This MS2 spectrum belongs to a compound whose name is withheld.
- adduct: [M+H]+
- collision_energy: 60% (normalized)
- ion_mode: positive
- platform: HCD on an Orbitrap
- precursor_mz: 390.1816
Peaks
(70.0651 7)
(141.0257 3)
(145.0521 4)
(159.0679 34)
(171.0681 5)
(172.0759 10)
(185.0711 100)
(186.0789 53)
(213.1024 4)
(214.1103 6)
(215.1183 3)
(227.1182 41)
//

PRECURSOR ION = C23H24N3O3+
FRAGMENTS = 227.1182 C14H15N2O+; 186.0789 C11H10N2O+; 185.0711 C11H9N2O+; 159.0679 C10H9NO+; 70.0651 C4H8N+
DIAGNOSTIC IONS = 70.0651 = pyrrolinium (proline/pyrrolidine immonium)
FORMULA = C23H23N3O3
SMILES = CC(=O)c1ccc(NC(=O)COc2cccc3ccc(N4CCCC4)nc23)cc1
